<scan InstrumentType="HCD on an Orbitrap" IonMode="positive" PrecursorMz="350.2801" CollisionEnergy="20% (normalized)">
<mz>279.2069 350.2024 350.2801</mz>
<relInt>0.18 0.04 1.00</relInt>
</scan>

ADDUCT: [M+H]+
FORMULA: C20H35N3O2
SMILES: CC(=O)N1CCC(CC(=O)N2CCCCC2CCN2CCCC2)CC1
NAME: 2-(1-ACETYLPIPERIDIN-4-YL)-1-{2-[2-(PYRROLIDIN-1-YL)ETHYL]PIPERIDIN-1-YL}ETHAN-1-ONE
